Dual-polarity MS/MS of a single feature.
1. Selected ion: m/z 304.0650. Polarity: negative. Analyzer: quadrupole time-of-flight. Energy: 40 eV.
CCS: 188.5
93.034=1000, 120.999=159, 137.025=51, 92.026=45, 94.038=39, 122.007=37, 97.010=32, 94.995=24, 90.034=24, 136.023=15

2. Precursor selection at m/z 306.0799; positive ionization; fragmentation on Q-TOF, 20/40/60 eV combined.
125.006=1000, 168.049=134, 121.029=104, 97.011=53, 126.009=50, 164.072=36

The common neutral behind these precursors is 305.0723 from 304.0650 as [M-H]-; 305.0726 from 306.0799 as [M+H]+.
{"formula": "C15H15NO4S", "fragments": "from the [M+H]+ precursor, 168.049 C8H10NOS+, 164.072 C9H10NO2+, 125.006 C6H5OS+, 121.029 C7H5O2+, 97.011 C5H5S+", "smiles": "Cc1ccc(C(=O)NCCOc2ccc(C(=O)O)cc2)s1", "name": "4-{2-[(5-methylthiophen-2-yl)formamido]ethoxy}benzoic acid"}
